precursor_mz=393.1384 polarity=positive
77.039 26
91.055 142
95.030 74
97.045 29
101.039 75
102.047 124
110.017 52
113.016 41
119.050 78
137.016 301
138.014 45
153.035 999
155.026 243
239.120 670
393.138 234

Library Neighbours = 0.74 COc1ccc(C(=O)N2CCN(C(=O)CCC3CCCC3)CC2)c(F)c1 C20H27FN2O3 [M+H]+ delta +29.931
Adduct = [M+H]+
Formula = C20H22ClFN2O3
Fragments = 155.026 C8H8ClO+, 153.035 C8H6FO2+, 137.016 C8H6Cl+
Smiles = COc1ccc(F)cc1C(=O)N1CCN(C(CO)c2ccc(Cl)cc2)CC1
Instrument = Bruker timsTOF Pro 2
Collision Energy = stepped 20/40/60 eV
Ccs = 192.2
